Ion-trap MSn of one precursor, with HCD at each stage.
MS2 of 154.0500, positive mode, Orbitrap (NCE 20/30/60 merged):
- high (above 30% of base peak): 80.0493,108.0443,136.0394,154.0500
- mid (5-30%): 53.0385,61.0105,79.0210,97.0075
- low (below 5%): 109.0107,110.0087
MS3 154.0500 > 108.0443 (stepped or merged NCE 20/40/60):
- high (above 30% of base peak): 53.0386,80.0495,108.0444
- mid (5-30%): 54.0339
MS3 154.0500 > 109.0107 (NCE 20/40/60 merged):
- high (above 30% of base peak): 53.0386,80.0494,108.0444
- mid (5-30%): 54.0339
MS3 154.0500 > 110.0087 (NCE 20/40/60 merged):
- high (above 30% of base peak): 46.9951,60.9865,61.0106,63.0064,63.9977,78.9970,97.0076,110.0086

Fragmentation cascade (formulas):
C7H8NO3+ -(CH2O2)-> C6H6NO+
1. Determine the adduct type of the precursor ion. [M+H]+
2. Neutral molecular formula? C7H7NO3
3. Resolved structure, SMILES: Nc1ccc(O)c(C(=O)O)c1
4. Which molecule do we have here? 5-Aminosalicylic acid
